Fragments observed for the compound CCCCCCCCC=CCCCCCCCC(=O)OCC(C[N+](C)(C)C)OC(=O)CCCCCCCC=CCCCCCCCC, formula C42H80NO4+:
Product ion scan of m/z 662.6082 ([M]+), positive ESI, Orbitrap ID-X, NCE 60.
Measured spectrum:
```
95.0852(0.84) = C7H11+
83.0854(0.64) = C6H11+
81.0695(0.77) = C6H9+
69.0695(0.97) = C5H9+
67.0538(0.58) = C5H7+
55.0540(1.00) = C4H7+
```
